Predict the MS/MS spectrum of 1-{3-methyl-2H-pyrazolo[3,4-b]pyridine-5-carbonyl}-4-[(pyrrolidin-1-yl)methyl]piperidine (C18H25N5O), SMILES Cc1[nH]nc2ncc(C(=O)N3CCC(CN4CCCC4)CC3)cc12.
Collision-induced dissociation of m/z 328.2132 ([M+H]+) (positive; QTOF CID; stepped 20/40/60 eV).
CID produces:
strong (>30%): 160.052 [C8H6N3O+] 328.215 [C18H26N5O+]
medium (5-30%): 105.045 132.056 [C7H6N3+] 257.141 [C14H17N4O+]
weak (<5%): 98.097 [C6H12N+]
Ion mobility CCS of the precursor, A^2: 182.6
